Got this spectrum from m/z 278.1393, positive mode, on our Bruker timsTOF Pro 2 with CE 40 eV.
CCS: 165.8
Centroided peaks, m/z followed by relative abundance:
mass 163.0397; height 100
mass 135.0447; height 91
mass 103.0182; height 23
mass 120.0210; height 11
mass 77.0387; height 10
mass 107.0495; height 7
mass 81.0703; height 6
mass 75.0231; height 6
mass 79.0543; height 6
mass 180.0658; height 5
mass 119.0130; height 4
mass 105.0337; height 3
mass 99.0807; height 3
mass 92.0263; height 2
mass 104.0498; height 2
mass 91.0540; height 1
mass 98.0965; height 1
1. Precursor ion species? [M+H]+
2. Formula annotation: C15H19NO4
3. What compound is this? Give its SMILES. COC(=O)c1cccc(C(=O)NC(C)C2CCCO2)c1
